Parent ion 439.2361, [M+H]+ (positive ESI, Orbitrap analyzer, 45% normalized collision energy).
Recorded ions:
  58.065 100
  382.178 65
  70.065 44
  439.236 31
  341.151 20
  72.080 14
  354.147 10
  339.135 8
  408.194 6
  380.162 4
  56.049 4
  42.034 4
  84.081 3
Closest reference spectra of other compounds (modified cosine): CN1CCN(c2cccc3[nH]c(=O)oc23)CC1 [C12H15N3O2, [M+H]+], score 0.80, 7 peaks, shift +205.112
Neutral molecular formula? C25H26N8
Annotate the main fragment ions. 382.178 C22H20N7+; 341.151 C20H17N6+; 72.080 C4H10N+; 70.065 C4H8N+; 58.065 C3H8N+
Chemical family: Diazinanes / Piperazines
What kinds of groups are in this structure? tertiary amine, aniline nitrogen, benzene ring, pyridine, piperazine, pyrazole, pyrimidine
Structure, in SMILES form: Cc1nc(-c2cnn(C)c2)nc2c1[nH]c1ncc(-c3ccc(N4CCN(C)CC4)cc3)cc12
